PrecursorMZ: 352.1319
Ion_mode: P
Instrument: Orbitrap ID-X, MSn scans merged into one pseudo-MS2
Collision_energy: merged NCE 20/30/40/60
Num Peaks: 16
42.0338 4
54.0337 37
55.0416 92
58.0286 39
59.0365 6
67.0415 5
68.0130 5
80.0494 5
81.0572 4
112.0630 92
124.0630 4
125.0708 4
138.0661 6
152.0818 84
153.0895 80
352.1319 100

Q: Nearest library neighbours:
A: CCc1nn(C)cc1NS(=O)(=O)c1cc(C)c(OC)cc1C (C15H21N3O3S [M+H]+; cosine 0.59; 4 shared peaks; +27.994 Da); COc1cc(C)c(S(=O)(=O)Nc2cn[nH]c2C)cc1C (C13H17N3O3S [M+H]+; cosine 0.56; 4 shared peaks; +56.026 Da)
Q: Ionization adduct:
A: [M+H]+
Q: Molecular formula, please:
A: C16H21N3O4S
Q: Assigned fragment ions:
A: 153.0895 C7H11N3O+, 152.0818 C7H10N3O+, 112.0630 C5H8N2O+
Q: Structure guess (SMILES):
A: n1c(C)c2c(n1C)OCCN2S(=O)(=O)c1ccc(OCC)c(C)c1
